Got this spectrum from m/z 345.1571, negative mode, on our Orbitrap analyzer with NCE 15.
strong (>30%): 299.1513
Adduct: [M+HCOO]-
Formula: C16H20N4O2
Fragments: 299.1513 C16H19N4O2-
Smiles: CC(NC(=O)C1CCN(C)C(=O)C1)c1nc2ccccc2[nH]1
